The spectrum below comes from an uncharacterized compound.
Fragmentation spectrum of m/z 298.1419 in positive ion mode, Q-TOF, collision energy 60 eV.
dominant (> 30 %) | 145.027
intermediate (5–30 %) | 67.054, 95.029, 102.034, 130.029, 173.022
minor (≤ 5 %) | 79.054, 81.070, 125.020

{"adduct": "[M+H-H2O]+", "neutral_mass": "315.1446", "precursor_ion": "C16H19F3NO+", "fragments": "173.022 C8H4F3O+; 145.027 C7H4F3+; 130.029 C8H4NO+; 125.020 C7H3F2+; 102.034 C7H4N+; 81.070 C6H9+; 79.054 C6H7+; 67.054 C5H7+", "formula": "C16H20F3NO2", "rdbe": "6", "groups": "amide; alcohol; benzene ring; trifluoromethyl", "smiles": "O=C(NCC1(O)CCCCCC1)c1ccccc1C(F)(F)F"}
